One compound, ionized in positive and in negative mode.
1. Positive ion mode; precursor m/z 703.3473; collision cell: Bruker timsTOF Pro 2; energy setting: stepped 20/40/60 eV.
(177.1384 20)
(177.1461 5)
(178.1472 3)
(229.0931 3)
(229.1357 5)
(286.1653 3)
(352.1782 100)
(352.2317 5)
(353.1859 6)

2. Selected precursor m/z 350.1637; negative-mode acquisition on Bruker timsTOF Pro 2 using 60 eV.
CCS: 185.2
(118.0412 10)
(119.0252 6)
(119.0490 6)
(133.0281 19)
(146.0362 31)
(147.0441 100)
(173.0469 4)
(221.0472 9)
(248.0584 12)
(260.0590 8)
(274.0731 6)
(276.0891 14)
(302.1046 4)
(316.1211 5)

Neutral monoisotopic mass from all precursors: 351.1700 from 703.3473 as [2M+H]+, 351.1710 from 350.1637 as [M-H]-.
- what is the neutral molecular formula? C19H21N5O2
- Major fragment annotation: from the [M-H]- precursor, 276.0891 C15H10N5O-; 260.0590 C14H6N5O-; 248.0584 C13H6N5O-; 146.0362 C7H4N3O-; 118.0412 C6H4N3-
- SMILES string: c1nc2c(cnn2C)c(O)c1C(=O)N1CCCCCC1c1ccncc1
- What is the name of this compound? 1-methyl-5-[2-(pyridin-4-yl)azepane-1-carbonyl]-1H-pyrazolo[3,4-b]pyridin-4-ol
